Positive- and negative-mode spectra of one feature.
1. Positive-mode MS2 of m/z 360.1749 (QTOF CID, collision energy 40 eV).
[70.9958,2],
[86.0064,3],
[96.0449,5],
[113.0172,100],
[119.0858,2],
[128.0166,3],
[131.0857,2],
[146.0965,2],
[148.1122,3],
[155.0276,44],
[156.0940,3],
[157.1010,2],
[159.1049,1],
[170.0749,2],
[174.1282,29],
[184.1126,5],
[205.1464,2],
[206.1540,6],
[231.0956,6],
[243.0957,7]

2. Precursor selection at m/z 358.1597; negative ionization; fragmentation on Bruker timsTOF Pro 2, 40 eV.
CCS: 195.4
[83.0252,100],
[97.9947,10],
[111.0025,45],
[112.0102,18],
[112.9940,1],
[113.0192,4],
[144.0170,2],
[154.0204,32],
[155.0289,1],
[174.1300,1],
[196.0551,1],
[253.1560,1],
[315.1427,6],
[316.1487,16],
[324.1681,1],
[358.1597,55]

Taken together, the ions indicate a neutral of 359.1676 from 360.1749 as [M+H]+, 359.1670 from 358.1597 as [M-H]-.
Candidate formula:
C19H25N3O2S
Which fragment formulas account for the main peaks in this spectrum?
from the [M-H]- precursor, 316.1487 C17H22N3OS-, 154.0204 C6H6N2OS-, 112.0102 C4H4N2S-, 111.0025 C4H3N2S-, 97.9947 C3H2N2S-
Give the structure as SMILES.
CC(=O)Nc1nc(CN2CC(c3cc(C)ccc3C)OCC2C)cs1
